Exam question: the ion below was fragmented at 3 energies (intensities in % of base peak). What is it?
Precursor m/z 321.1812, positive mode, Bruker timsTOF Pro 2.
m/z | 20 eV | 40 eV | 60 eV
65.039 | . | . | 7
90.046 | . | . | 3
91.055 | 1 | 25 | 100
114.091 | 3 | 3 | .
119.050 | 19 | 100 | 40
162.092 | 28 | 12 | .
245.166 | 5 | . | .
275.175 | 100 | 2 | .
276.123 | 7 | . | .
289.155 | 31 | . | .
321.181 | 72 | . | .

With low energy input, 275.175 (C16H23N2O2+) is the prominent product ion; with high energy input, 91.055 (C7H7+) is.
1. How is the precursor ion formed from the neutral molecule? [M+H]+
2. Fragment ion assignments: 289.155 C16H21N2O3+; 275.175 C16H23N2O2+; 162.092 C10H12NO+; 119.050 C8H7O+; 91.055 C7H7+
3. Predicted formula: C17H24N2O4
4. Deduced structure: COCC1(C(=O)O)CCCN1Cc1cccc(C(=O)N(C)C)c1
